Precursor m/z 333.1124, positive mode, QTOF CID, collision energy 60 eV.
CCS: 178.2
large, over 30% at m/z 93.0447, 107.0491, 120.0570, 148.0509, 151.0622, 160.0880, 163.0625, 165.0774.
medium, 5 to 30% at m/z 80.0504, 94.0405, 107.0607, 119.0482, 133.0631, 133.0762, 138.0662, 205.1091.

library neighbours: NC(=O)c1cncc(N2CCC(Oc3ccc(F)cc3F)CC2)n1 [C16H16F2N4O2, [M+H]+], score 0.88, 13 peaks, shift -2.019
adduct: [M+H]+
candidate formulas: C11H25O7PS (-2.2 ppm), C16H17ClN4O2 (+3.4 ppm), C8H22Cl2N8S (-4.2 ppm), C13H27Cl2O3P (-7.1 ppm); 81 CHNOPSFCl formulas within 10 ppm
formula: C16H17ClN4O2
fragments: 205.1091 C10H13N4O+; 165.0774 C7H9N4O+; 151.0622 C6H7N4O+; 148.0509 C7H6N3O+; 133.0762 C8H9N2+; 119.0482 C8H7O+; 107.0491 C7H7O+; 80.0504 C5H6N+
rdbe: 10
groups: amide; benzene ring; piperidine; aryl chloride
smiles: NC(=O)c1cncc(N2CCC(Oc3ccccc3Cl)CC2)n1
